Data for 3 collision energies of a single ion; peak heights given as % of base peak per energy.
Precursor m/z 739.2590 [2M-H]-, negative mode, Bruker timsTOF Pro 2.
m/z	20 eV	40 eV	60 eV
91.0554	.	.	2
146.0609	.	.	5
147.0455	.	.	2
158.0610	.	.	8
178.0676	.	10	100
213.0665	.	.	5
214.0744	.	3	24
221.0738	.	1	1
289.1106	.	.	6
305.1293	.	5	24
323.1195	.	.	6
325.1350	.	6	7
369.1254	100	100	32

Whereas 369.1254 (C20H18FN2O4-) is the most intense fragment under gentle conditions, 178.0676 (C10H9FNO-) prevails under harsh ones.
{"fragments": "369.1254 C20H18FN2O4-; 305.1293 C19H17N2O2-; 178.0676 C10H9FNO-", "formula": "C20H19FN2O4", "smiles": "O=C(NC(Cc1ccccc1)C(=O)O)c1cc(N2CCCC2=O)ccc1F"}
